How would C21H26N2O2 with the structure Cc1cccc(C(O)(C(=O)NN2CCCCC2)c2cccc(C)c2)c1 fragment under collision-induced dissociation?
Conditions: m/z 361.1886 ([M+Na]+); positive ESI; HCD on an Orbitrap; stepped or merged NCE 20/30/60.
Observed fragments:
| m/z | rel. int. | ion |
|---|---|---|
| 72.0804 | 14 | C4H10N+ |
| 121.0733 | 4 | C5H10N2Na+ |
| 259.0964 | 10 | C16H14NNaO+ |
| 343.1777 | 10 | C21H24N2NaO+ |
| 361.1885 | 100 | C21H26N2NaO2+ |
